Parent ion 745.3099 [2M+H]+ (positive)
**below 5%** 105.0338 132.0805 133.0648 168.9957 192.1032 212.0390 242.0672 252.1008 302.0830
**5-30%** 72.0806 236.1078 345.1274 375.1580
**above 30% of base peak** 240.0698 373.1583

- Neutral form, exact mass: 372.1508
- So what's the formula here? C20H24N2O3S
- Formula, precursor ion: C40H49N4O6S2+
- Anything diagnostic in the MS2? 105.0338 = benzoyl
- Compound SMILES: CCN(CC)S(=O)(=O)c1cccc(C(=O)N2CCc3ccccc3C2)c1
- Molecule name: N,N-diethyl-3-(1,2,3,4-tetrahydroisoquinoline-2-carbonyl)benzene-1-sulfonamide
- Instrument: Bruker timsTOF Pro 2
- Which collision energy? 60 eV
- CCS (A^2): 262.3
